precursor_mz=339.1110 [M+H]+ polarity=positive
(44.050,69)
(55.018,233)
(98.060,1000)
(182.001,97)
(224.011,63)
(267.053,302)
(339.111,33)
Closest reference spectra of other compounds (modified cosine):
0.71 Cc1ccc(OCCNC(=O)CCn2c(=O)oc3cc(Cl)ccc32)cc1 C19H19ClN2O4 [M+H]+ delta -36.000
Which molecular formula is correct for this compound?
C16H19ClN2O4
Report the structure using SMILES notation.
CC1(C)COCCN1C(=O)CCn1c(=O)oc2cc(Cl)ccc21
Instrument:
Orbitrap ID-X, MSn scans merged into one pseudo-MS2
CE:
NCE 15/20/40/60 merged
